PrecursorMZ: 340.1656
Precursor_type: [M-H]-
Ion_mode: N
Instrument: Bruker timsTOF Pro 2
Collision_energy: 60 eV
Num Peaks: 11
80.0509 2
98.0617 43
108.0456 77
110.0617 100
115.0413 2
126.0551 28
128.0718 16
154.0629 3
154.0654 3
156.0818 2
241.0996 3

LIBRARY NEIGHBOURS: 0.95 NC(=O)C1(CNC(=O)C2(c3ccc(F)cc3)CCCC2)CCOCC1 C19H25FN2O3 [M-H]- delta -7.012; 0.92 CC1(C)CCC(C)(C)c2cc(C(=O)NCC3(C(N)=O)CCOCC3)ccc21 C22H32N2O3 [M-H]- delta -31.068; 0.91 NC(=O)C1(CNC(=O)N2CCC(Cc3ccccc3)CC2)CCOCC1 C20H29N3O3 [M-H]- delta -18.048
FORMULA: C19H23N3O3
SMILES: Cn1c(C(=O)NCC2(C(N)=O)CCOCC2)ccc1-c1ccccc1
NAME: N-[(4-carbamoyloxan-4-yl)methyl]-1-methyl-5-phenyl-1H-pyrrole-2-carboxamide
